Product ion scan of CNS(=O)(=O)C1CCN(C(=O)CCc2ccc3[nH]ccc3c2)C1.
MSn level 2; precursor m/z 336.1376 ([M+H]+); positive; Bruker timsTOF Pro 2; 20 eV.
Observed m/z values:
165.0696:100% 336.1378:43% 130.0658:31% 172.0763:30%
